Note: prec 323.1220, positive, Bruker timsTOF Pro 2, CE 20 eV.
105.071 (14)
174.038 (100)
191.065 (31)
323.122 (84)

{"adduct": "[M+H]+", "candidate_formulas": "C15H21ClF2O3 (0.0 ppm), C19H18N2OS (+2.3 ppm), C9H16F2N8OS (+3.5 ppm), C10H21F3N2O4S (-8.3 ppm), C12H23N2O4PS (+9.7 ppm); 60 CHNOPSFCl formulas within 10 ppm", "formula": "C19H18N2OS", "precursor_ion": "C19H19N2OS+", "fragments": "191.065 C10H11N2S+, 174.038 C10H8NS+, 105.071 C8H9+", "groups": "amide; benzene ring; thiazole", "name": "2-phenyl-N-[(2-phenyl-1,3-thiazol-4-yl)methyl]propanamide", "smiles": "s1cc(CNC(=O)C(C)c2ccccc2)nc1-c1ccccc1"}
